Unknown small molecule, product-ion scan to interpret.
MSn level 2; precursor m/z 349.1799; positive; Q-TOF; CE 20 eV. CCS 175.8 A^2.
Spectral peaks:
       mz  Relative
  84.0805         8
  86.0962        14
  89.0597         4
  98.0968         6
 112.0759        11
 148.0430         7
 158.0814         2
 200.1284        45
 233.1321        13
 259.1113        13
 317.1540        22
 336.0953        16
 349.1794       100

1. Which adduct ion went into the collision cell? [M+H]+
2. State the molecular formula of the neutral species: C15H28N2O5S
3. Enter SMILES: COCC(C)(O)C(=O)N1CCC(S(=O)(=O)N2CCCCC2)CC1
